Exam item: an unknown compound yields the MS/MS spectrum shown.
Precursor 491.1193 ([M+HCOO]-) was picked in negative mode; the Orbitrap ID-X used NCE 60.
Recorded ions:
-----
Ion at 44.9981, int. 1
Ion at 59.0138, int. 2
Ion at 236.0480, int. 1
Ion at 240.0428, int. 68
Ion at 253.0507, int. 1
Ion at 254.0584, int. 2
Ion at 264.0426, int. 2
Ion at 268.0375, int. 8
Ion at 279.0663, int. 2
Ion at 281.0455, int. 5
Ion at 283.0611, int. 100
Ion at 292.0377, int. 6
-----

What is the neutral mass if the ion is [M+HCOO]-? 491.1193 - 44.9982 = 446.1211 Da.
We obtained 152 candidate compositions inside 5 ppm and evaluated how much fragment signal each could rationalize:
C16H15FN10O5 0.0 ppm, 100%
C22H22O10 -0.4 ppm, 100%
C23H21ClF2N2O3 +0.5 ppm, 100%
C24H25ClFO3P -0.7 ppm, 100%
C22H21F2N2O4P +0.9 ppm, 100%
Tie-break: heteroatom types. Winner C22H22O10 (-0.4 ppm, RDBE 12); runner-up C16H15FN10O5 needs more element kinds.
Fragment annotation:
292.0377 C17H8O5-, loss of C6H15O7
283.0611 C16H11O5-, loss of C7H12O7
281.0455 C16H9O5-, loss of C7H14O7
268.0375 C15H8O5-, loss of C8H15O7
240.0428 C14H8O4-, loss of C9H15O8
Substructure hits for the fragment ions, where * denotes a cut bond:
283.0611 *Oc1cc(OC)cc2c1C(=O)c1c(O)cc(C)cc1C2=O
281.0455 *Oc1cc(OC)cc2c1C(=O)c1c(O)cc(C)cc1C2=O
Matched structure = Rheochrysin, C22H22O10, COc1cc(OC2OC(CO)C(O)C(O)C2O)c2c(c1)C(=O)c1cc(C)cc(O)c1C2=O
NP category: Polyketides; Polycyclic aromatic polyketides; Anthraquinones and anthrones
Which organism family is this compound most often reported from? Polygonaceae
